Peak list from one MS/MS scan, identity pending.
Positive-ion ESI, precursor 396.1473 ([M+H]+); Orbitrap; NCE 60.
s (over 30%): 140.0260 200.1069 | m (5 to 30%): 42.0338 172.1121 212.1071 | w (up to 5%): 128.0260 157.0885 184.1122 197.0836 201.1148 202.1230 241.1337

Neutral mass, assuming [M+H]+: 396.1473 - 1.0073 = 395.1400 Da.
Elemental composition C22H22ClN3O2 (-0.1 ppm, RDBE 13), picked from 63 formulas within 5 ppm.
Major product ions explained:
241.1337 C15H17N2O+, loss of C7H6ClNO
212.1071 C14H14NO+, loss of C8H9ClN2O
200.1069 C13H14NO+, loss of C9H9ClN2O
172.1121 C12H14N+, loss of C10H9ClN2O2
140.0260 C7H7ClN+, loss of C15H16N2O2
128.0260 C6H7ClN+, loss of C16H16N2O2
42.0338 C2H4N+, loss of C20H19ClN2O2
Identification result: N-(2-CHLOROPHENYL)-2-{5,8-DIMETHYL-10-OXO-1H,2H,3H,4H,5H,10H-BENZO[B]1,6-NAPHTHYRIDIN-2-YL}ACETAMIDE (C22H22ClN3O2) with SMILES Cc1ccc2c(c1)c(=O)c1c(n2C)CCN(CC(=O)Nc2ccccc2Cl)C1.
